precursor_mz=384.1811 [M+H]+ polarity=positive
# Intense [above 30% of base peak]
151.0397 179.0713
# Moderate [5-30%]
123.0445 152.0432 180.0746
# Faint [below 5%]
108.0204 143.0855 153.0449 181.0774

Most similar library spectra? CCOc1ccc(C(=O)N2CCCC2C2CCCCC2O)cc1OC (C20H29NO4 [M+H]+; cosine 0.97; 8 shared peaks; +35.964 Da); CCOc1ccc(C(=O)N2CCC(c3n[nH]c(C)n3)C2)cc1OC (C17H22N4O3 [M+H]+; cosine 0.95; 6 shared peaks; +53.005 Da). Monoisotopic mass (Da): 383.1733. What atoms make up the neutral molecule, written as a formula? C22H25NO5. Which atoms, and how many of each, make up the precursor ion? C22H26NO5+. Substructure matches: carboxylic acid; amide; methoxy; benzene ring; piperidine. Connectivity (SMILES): CCOc1ccc(C(=O)N2CCC(C(=O)O)(c3ccccc3)CC2)cc1OC. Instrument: Bruker timsTOF Pro 2. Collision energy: 40 eV. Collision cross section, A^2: 198.9.
